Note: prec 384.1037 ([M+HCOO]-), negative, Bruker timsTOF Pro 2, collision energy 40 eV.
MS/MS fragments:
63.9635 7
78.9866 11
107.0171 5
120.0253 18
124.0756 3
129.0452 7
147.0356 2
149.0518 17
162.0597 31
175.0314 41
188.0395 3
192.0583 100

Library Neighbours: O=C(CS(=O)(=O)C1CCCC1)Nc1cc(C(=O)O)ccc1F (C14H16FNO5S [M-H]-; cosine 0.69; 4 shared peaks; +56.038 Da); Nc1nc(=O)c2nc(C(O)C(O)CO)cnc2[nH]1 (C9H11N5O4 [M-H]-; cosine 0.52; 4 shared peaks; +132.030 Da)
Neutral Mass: 339.1053
Candidate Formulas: C15H18FN3O3S (+0.6 ppm), C14H20ClF2NO4 (+1.8 ppm), C16H11F2N7 (+3.2 ppm), C11H17F3N5O2P (-5.0 ppm), C8H18F4N5O3P (-8.4 ppm); 71 CHNOPSFCl formulas within 10 ppm
Formula: C15H18FN3O3S
Fragments: 192.0583 C9H7FN3O-, 175.0314 C9H4FN2O-, 162.0597 C6H12NO2S-
Smiles: CC1CCC(NC(=O)NCc2ccc(C#N)c(F)c2)CS1(=O)=O
